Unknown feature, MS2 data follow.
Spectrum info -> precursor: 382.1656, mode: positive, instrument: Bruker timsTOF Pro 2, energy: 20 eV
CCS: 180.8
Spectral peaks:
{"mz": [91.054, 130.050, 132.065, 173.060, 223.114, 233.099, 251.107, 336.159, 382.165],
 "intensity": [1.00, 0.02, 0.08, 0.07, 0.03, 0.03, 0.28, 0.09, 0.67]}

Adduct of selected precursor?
[M+H]+
Top-ranked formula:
C22H23NO5
Putative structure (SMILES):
c1cccc(COc2ccc(C3CC3C(=O)N3CCOC(C(=O)O)C3)cc2)c1
